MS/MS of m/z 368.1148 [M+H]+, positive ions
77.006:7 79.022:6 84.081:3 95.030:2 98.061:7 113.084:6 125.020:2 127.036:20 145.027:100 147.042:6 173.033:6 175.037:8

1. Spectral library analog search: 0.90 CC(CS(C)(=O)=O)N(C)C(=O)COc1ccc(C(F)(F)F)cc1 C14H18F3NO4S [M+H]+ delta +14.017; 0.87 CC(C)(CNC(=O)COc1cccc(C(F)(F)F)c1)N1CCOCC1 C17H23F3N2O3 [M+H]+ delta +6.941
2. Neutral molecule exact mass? 367.1065
3. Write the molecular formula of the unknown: C15H20F3NO4S
4. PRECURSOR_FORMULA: C15H21F3NO4S+
5. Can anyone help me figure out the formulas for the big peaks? 175.037 C8H6F3O+; 147.042 C7H6F3+; 145.027 C7H4F3+; 113.084 C6H11NO+; 98.061 C5H8NO+; 84.081 C5H10N+; 79.022 C2H7OS+; 77.006 C2H5OS+
6. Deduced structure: c1(C(F)(F)F)ccc(OCC(=O)N(C)C(C)CS(=O)(=O)CC)cc1
7. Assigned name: N-[1-(ethanesulfonyl)propan-2-yl]-N-methyl-2-[4-(trifluoromethyl)phenoxy]acetamide
8. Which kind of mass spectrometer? Bruker timsTOF Pro 2
9. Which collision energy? 60 eV
10. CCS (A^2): 181.9
